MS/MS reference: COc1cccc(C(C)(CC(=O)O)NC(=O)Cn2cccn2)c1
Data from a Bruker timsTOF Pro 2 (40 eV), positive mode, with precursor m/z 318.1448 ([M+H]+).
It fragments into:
**MID** 175.076 [C11H11O2+]; 132.057 [C7H6N3+]; 119.086 [C9H11+]; 117.070 [C9H9+]; 115.055 [C9H7+]; 109.040 [C5H5N2O+]; 107.050 [C7H7O+]
**HIGH** 151.076 [C9H11O2+]; 147.081 [C10H11O+]; 126.067 [C5H8N3O+]; 91.055 [C7H7+]; 81.046 [C4H5N2+]
